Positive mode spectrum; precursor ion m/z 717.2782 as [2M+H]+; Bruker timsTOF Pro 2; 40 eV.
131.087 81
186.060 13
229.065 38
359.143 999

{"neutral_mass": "358.1351", "formula": "C19H22N2O3S", "smiles": "CS(=O)(=O)c1ccc(CNC(=O)NC2CC(c3ccccc3)C2)cc1"}
